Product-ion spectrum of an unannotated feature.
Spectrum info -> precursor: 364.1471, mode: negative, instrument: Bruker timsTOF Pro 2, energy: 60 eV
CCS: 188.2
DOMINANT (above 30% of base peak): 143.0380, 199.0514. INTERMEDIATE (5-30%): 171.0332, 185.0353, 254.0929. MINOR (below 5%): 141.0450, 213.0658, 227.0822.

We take [M-H]-, so the intact neutral weighs 364.1471 + 1.0073 = 365.1544 Da.
Of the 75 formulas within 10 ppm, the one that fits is C21H20FN3O2 (+1.2 ppm, RDBE 13).
Fragment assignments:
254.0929 C14H12N3O2-, loss of C7H7F
213.0658 C12H9N2O2-, loss of C9H10FN
199.0514 C11H7N2O2-, loss of C10H12FN
185.0353 C10H5N2O2-, loss of C11H14FN
171.0332 C10H5NO2-, loss of C11H14FN2
143.0380 C9H5NO-, loss of C12H14FN2O
Assign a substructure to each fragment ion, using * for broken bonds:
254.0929 *C1CN(C(=O)c2c[nH]c(=O)c3ccccc23)CCN1
185.0353 *N(*)C(=O)c1c[nH]c(=O)c2ccccc12
171.0332 *C(=O)c1c[nH]c(=O)c2ccccc12
143.0380 *c1c[nH]c(=O)c2ccccc12
Identified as O=C(c1c[nH]c(=O)c2ccccc12)N1CCNC(Cc2ccc(F)cc2)C1 (molecular formula C21H20FN3O2).
